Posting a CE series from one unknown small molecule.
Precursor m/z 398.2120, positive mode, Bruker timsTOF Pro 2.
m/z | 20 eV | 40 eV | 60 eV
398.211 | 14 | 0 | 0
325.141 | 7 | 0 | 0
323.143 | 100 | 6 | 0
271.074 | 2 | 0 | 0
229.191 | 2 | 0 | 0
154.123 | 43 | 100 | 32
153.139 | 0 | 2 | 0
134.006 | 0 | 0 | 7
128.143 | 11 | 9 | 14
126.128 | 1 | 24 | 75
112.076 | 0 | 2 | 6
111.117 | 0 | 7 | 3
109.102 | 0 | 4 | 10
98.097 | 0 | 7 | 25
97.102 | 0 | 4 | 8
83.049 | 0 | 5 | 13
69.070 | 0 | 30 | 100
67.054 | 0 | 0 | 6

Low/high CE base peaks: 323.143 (C16H23N2O3S+) / 69.070 (C5H9+).
ADDUCT: [M+H]+
FRAGMENTS: 323.143 C16H23N2O3S+; 154.123 C9H16NO+; 128.143 C8H18N+; 126.128 C8H16N+; 98.097 C6H12N+; 83.049 C5H7O+; 69.070 C5H9+
FORMULA: C19H31N3O4S
SMILES: CCC1CCC(C)N(C(=O)NCc2ccccc2S(=O)(=O)N(C)CCO)C1
